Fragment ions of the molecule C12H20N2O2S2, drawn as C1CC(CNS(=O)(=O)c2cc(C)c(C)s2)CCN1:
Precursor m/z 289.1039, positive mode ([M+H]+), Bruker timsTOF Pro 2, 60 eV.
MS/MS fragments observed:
65.0389 [16.9] 67.0545 [55.4] 68.0499 [4.9] 69.0698 [8.1] 70.0654 [8.5] 70.9947 [2.7]
77.0385 [10.2] 78.0464 [5.3] 79.0542 [4.5] 80.0490 [4.0] 81.0573 [4.9] 82.0649 [3.1]
84.0805 [2.9] 96.0809 [8.2] 97.0111 [5.6] 98.0970 [100.0] 99.0268 [71.5] 111.0268 [7.6]
127.0213 [27.3]
